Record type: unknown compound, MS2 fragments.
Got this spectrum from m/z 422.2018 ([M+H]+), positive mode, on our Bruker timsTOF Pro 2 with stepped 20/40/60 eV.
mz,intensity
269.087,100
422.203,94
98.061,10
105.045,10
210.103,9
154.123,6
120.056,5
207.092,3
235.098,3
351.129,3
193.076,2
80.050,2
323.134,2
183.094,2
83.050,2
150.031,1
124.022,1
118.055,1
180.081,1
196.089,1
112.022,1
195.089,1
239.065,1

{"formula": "C23H27N5OS", "smiles": "C1CCCN1C(=O)C(Sc1nnc(-c2ccncc2)n1-c1ccccc1C)C(C)C"}
